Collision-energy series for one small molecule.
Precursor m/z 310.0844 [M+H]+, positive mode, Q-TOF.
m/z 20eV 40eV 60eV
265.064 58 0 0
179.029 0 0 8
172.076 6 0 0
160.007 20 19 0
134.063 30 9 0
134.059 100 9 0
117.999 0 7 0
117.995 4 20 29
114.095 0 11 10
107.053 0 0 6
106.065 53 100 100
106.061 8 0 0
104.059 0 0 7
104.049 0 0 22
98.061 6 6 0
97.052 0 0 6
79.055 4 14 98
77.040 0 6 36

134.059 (C8H8NO+) is most intense at low collision energy but is overtaken by 106.065 (C7H8N+) at high collision energy.
Question: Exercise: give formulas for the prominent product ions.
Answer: 265.064 C12H13N2O3S+, 160.007 C5H6NO3S+, 134.059 C8H8NO+, 117.995 C3H4NO2S+, 106.065 C7H8N+, 104.049 C7H6N+, 79.055 C6H7+
Question: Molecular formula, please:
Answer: C13H15N3O4S
Question: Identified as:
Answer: 2-(3,5-dimethyl-1,2-oxazole-4-sulfonamido)-2-phenylacetamide
Question: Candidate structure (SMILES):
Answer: Cc1noc(C)c1S(=O)(=O)NC(C(N)=O)c1ccccc1
